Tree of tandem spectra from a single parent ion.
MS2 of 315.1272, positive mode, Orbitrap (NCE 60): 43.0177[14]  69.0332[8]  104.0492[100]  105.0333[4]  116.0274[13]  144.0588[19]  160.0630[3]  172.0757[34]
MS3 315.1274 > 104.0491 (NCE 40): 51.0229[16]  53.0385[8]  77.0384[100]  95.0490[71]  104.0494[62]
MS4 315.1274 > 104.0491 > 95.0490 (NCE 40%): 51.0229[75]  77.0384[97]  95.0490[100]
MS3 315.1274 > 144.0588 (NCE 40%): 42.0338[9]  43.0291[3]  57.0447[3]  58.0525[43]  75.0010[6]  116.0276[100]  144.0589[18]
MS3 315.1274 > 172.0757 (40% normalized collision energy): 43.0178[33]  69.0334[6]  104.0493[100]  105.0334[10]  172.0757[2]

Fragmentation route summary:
C16H19N4OS+ -(C11H9NO)-> C5H10N3S+
C16H19N4OS+ -(C5H9N3S)-> C11H10NO+
{"adduct": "[M+H]+", "formula": "C16H18N4OS", "smiles": "CCn1c(C)nnc1SCc1nc(-c2ccccc2)oc1C"}
